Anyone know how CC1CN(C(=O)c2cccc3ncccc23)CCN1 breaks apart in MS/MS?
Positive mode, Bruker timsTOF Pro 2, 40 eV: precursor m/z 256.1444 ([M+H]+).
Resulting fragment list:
STRONG at m/z 130.0655 [C9H8N+] 158.0604 [C10H8NO+].
MEDIUM at m/z 128.0496 [C9H6N+] 129.0574 [C9H7N+].
WEAK at m/z 103.0544 156.0447 [C10H6NO+].
